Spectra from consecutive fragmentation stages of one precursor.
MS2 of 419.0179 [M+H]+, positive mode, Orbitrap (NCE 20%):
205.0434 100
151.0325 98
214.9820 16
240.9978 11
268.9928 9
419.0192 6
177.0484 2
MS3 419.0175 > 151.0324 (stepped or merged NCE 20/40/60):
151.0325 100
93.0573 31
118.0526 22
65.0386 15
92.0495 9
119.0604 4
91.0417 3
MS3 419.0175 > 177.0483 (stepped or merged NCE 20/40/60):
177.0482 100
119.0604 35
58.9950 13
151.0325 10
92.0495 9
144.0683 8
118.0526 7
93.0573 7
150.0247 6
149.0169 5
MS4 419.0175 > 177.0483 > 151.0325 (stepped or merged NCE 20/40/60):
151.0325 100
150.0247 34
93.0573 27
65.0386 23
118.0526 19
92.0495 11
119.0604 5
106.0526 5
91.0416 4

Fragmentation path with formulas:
C17H16BrN4O2S+ -(C10H9BrN2O2)-> C7H7N2S+
C17H16BrN4O2S+ -(C8H7BrN2O2)-> C9H9N2S+ -(C2H2)-> C7H7N2S+
Formula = C17H15BrN4O2S
Class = Organoheterocyclic compounds / Benzimidazoles
Name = KH7
Smiles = CC(Sc1nc2ccccc2[nH]1)C(=O)NN=Cc1cc(Br)ccc1O
